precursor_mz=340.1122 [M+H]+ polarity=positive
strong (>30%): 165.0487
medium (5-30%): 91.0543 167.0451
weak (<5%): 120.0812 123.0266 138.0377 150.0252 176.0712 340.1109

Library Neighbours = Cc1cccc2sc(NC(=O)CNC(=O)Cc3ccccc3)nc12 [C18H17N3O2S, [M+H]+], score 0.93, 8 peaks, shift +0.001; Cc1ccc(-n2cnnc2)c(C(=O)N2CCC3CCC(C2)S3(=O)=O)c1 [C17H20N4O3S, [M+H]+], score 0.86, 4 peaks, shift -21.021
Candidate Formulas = C12H23Cl2N5S (-0.6 ppm), C18H17N3O2S (+2.3 ppm), C16H22NO3PS (-2.6 ppm), C13H23FNO4PS (-6.0 ppm), C15H19Cl2N5 (+9.4 ppm); 74 CHNOPSFCl formulas within 10 ppm
Formula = C18H17N3O2S
Precursor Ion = C18H18N3O2S+
Fragments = 165.0487 C8H9N2S+, 150.0252 C7H6N2S+, 91.0543 C7H7+
Smiles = Cc1ccc2nc(NC(=O)CNC(=O)Cc3ccccc3)sc2c1
Instrument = Bruker timsTOF Pro 2
Collision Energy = 20/40/60 eV combined
Ccs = 184.4
